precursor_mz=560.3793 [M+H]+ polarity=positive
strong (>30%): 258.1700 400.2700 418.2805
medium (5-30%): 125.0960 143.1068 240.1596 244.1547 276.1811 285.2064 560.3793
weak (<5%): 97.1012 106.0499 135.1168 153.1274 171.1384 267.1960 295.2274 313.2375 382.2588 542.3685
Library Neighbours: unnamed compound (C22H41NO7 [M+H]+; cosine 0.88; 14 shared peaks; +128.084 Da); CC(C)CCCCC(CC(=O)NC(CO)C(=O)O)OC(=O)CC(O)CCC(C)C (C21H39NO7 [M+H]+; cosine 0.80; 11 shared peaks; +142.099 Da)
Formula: C29H53NO9
Precursor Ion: C29H54NO9+
Smiles: CC(C)CCCCC(CC(=O)NC(CO)C(=O)O)OC(=O)CC(CCC(C)C)OC(=O)CC(O)CCC(C)C
Instrument: Orbitrap ID-X
Collision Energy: 15% (normalized)
